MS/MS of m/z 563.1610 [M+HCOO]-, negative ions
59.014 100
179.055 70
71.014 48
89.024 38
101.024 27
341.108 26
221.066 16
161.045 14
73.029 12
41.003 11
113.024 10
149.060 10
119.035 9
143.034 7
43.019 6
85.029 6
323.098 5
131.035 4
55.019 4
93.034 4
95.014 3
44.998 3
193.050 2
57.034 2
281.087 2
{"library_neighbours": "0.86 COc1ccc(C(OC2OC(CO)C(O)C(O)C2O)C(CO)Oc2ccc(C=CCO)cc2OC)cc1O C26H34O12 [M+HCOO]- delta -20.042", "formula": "C22H30O14", "fragments": "341.108 C12H21O11-; 221.066 C8H13O7-; 179.055 C6H11O6-; 161.045 C6H9O5-; 101.024 C4H5O3-; 89.024 C3H5O3-; 71.014 C3H3O2-; 59.014 C2H3O2-", "rdbe": "8", "class": "Organic oxygen compounds > Organooxygen compounds", "np_class": "Terpenoids > Monoterpenoids", "smiles": "C=CC1C2=CCOC(=O)C2=COC1OC1OC(COC2OC(CO)C(O)C(O)C2O)C(O)C(O)C1O", "name": "6'-O-beta-D-Glucosylgentiopicroside", "main_genus": "Gentiana", "instrument": "Orbitrap ID-X, MSn scans merged into one pseudo-MS2", "collision_energy": "NCE 15/20/40/60 merged"}
